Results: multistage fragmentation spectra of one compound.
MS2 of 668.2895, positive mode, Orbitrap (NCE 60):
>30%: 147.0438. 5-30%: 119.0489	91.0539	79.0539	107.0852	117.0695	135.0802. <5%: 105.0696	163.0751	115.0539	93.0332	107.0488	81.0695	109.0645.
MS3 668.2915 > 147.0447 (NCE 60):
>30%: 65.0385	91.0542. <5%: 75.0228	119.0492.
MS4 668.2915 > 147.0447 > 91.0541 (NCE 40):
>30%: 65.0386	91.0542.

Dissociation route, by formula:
C32H46NO14+ -(C23H39NO12)-> C9H7O2+ -(C2O2)-> C7H7+
Determine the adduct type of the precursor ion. [M+NH4]+. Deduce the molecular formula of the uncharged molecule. C32H42O14. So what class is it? Prenol lipids / Terpene glycosides. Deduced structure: C1(OC(=O)C=Cc2ccc(O)cc2)C(OCC2=COC(OC(=O)CC(C)C)C3C2CCC3(O)COC(C)=O)OC(CO)C(O)C1O.
